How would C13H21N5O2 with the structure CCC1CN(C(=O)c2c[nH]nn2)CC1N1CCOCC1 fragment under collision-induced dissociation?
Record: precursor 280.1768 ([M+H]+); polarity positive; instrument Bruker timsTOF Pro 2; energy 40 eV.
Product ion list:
strong (>30%): 96.020 [C3H2N3O+] 98.097 [C6H12N+]
medium (5-30%): 68.050 [C4H6N+] 70.066 [C4H8N+] 82.029 [C4H4NO+] 88.076 [C4H10NO+] 96.082 [C6H10N+] 100.076 [C5H10NO+] 112.077 [C6H10NO+] 124.075 [C7H10NO+] 126.092 [C7H12NO+] 127.087 [C6H11N2O+] 142.125 [C8H16NO+] 154.124 [C9H16NO+] 168.139 [C10H18NO+] 193.110 [C9H13N4O+]
Collision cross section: 233.1
